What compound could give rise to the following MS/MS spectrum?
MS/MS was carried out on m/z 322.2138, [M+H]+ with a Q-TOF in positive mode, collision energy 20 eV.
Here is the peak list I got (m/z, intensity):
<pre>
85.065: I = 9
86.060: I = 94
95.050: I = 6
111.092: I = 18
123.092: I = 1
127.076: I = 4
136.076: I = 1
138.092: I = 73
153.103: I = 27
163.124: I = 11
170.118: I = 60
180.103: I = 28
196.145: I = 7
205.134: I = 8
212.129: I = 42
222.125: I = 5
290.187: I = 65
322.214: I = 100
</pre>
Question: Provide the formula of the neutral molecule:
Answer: C17H27N3O3
Question: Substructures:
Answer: amide; methoxy; morpholine; pyrazole
Question: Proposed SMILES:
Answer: COC1(CC(=O)N2CCOCC2c2c(C)nn(C)c2C)CCC1
